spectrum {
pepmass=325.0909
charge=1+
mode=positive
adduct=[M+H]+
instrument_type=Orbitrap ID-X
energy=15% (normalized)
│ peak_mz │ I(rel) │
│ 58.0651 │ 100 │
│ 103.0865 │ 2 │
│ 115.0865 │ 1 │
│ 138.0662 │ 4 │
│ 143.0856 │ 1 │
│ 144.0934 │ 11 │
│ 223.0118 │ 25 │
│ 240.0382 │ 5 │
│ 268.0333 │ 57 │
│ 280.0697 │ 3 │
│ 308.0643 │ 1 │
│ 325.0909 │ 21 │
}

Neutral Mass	324.0837
Formula	C15H21BrN2O
Fragments	268.0333 C12H15BrNO+, 240.0382 C11H15BrN+, 223.0118 C11H12Br+, 144.0934 C11H12+, 58.0651 C3H8N+
Groups	amide, primary amine, benzene ring, aryl bromide
Smiles	CC(C)(N)C(=O)NCC1(Cc2cccc(Br)c2)CC1
